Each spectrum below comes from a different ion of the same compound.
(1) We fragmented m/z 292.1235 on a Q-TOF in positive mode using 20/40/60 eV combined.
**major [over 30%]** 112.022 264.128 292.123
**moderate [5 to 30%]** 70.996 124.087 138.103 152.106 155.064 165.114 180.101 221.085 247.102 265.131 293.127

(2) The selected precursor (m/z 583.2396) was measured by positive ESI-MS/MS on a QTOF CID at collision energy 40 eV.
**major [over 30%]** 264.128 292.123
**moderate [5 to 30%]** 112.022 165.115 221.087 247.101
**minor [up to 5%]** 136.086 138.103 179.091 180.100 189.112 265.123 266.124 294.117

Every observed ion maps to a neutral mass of 291.1162 from 292.1235 as [M+H]+; 291.1162 from 583.2396 as [2M+H]+.
Formula	C13H17N5OS
Fragments	from the [M+H]+ precursor, 264.128 C12H18N5S+, 247.102 C12H15N4S+, 180.101 C8H12N4O+, 138.103 C7H12N3+, 112.022 C5H6NS+
Smiles	C1CN(c2cnn(C)c2)C(=O)CN1Cc1csc(C)n1
Name	4-[(2-methyl-1,3-thiazol-4-yl)methyl]-1-(1-methyl-1H-pyrazol-4-yl)piperazin-2-one
